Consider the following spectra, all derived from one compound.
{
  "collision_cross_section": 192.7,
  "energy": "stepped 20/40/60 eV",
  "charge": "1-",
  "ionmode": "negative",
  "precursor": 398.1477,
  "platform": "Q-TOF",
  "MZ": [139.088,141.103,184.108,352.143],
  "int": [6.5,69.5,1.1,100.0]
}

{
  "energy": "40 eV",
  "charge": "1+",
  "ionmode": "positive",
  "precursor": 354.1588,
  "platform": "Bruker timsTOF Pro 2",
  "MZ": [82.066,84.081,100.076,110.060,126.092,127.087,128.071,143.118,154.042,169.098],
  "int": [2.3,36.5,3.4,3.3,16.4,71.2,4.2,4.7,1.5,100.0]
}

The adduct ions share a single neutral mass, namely 353.1495 from 398.1477 as [M+HCOO]-; 353.1515 from 354.1588 as [M+H]+.
{"formula": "C17H24ClN3O3", "fragments": "from the [M+HCOO]- precursor, 352.143 C17H23ClN3O3-; 141.103 C7H13N2O-; 139.088 C7H11N2O-", "smiles": "COC(CNC(=O)N1CCCC(NC(C)=O)C1)c1ccc(Cl)cc1"}
